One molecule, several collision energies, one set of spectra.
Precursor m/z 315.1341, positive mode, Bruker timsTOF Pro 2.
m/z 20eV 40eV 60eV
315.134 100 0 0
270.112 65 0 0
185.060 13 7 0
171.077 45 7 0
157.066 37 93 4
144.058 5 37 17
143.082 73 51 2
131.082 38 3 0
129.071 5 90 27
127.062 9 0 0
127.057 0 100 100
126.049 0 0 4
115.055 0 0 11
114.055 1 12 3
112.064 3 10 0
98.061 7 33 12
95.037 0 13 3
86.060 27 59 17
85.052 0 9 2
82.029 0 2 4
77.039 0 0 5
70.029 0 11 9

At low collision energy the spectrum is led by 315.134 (C17H19N2O4+); at high energy, 127.057 (C10H7+) takes over.
1. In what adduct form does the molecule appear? [M+H]+
2. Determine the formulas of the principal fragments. 270.112 C16H16NO3+, 185.060 C12H9O2+, 171.077 C7H11N2O3+, 157.066 C11H9O+, 144.058 C10H8O+, 143.082 C6H11N2O2+, 131.082 C5H11N2O2+, 129.071 C10H9+
3. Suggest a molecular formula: C17H18N2O4
4. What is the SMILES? NC(=O)C1CN(C(=O)COc2ccc3ccccc3c2)CCO1
5. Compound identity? 4-[2-(naphthalen-2-yloxy)acetyl]morpholine-2-carboxamide
